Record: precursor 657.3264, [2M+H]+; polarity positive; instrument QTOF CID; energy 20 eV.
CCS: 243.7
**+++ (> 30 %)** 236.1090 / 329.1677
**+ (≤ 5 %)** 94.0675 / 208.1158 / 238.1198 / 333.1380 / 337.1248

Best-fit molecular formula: C19H21FN2O2. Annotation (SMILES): c1cccc(NC(=O)C(Cc2ccccc2)NC(=O)C(C)(C)F)c1.
